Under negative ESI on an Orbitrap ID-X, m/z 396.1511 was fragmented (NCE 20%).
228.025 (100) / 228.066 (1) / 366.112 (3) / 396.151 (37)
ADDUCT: [M-H]-
CANDIDATE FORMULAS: C17H21F6N3O (-1.3 ppm), C14H25F2N5O4S (-2.9 ppm), C12H27N7O4S2 (+4.5 ppm); 51 CHNOPSFCl formulas within 5 ppm
FORMULA: C17H21F6N3O
PRECURSOR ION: C17H20F6N3O-
RDBE: 6
GROUPS: tertiary amine, urea, benzene ring, trifluoromethyl
SMILES: CN(C)C1CCCCC1NC(=O)Nc1cc(C(F)(F)F)cc(C(F)(F)F)c1
